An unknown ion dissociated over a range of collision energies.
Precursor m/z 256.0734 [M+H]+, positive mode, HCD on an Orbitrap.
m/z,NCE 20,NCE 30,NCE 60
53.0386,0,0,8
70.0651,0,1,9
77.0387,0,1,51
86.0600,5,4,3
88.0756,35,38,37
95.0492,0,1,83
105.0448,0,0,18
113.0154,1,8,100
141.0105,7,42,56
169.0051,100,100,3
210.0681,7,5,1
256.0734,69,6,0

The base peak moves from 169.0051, C8H6ClO2+, at the lowest energy to 113.0154, C6H6Cl+, at the highest.
Formula: C12H14ClNO3
Smiles: C(=O)(O)C(c1ccc(Cl)cc1)N1CCOCC1
